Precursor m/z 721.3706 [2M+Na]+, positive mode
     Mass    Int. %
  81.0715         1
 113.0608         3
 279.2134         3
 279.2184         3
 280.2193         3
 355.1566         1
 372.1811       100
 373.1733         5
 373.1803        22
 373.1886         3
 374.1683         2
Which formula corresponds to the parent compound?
C20H23N5O
Structure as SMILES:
c1ccc(CN2CCCC2C(=O)NC(C)c2nnc3ccccn23)cc1
Which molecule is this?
1-benzyl-N-(1-{[1,2,4]triazolo[4,3-a]pyridin-3-yl}ethyl)pyrrolidine-2-carboxamide
Instrument:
Bruker timsTOF Pro 2
Energy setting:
40 eV
Collision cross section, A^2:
267.0
